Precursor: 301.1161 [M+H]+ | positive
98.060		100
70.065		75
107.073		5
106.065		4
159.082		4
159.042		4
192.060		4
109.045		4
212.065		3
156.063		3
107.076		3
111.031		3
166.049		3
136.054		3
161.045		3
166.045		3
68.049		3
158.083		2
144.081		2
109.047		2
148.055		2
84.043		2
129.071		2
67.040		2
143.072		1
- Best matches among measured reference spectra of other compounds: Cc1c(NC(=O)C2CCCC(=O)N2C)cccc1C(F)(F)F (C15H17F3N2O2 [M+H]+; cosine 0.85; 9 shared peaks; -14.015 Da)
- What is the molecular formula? C14H15F3N2O2
- Which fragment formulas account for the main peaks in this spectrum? 192.060 C11H8F2N+; 159.042 C8H6F3+; 107.073 C7H9N+; 106.065 C7H8N+; 98.060 C5H8NO+; 70.065 C4H8N+
- Enter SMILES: Cc1c(NC(=O)C2CCCC(=O)N2)cccc1C(F)(F)F
- Instrument: Bruker timsTOF Pro 2
- Which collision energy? 60 eV
- CCS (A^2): 171.1
